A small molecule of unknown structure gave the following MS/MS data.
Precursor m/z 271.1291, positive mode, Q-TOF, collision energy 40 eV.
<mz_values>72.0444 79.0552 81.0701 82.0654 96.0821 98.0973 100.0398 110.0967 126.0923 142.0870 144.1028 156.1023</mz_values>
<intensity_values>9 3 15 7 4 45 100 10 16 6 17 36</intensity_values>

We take [M+H]+, so the intact neutral weighs 271.1291 - 1.0073 = 270.1218 Da.
Mass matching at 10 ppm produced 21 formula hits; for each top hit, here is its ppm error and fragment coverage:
C12H18N2O5 +0.9 ppm, 100%
C10H20F2N2O2S +1.7 ppm, 99%
C13H14N6O -4.0 ppm, 56%
C10H15FN6O2 -8.2 ppm, 100%
C10H17F3N2O3 +10.0 ppm, 99%
Equal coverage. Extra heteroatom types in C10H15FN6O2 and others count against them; C12H18N2O5 stands (+0.9 ppm, RDBE 5).
Peak-by-peak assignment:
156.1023 C8H14NO2+, loss of C4H5NO3
144.1028 C7H14NO2+, loss of C5H5NO3
126.0923 C7H12NO+, loss of C5H7NO4
110.0967 C7H12N+, loss of C5H7NO5
100.0398 C4H6NO2+, loss of C8H13NO3
98.0973 C6H12N+, loss of C6H7NO5
82.0654 C5H8N+, loss of C7H11NO5
81.0701 C6H9+, loss of C6H10N2O5
72.0444 C3H6NO+, loss of C9H13NO4
Here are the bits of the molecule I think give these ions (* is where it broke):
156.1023 *C(=O)N1CCC(C)(C(*)=O)CC1
144.1028 *N1CCC(C)(C(=O)O)CC1
100.0398 *C1COC(=O)N1C
98.0973 *N1CCC(*)(C)CC1
Pretty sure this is 4-methyl-1-(3-methyl-2-oxo-1,3-oxazolidine-4-carbonyl)piperidine-4-carboxylic acid, C12H18N2O5, SMILES CN1C(=O)OCC1C(=O)N1CCC(C)(C(=O)O)CC1.
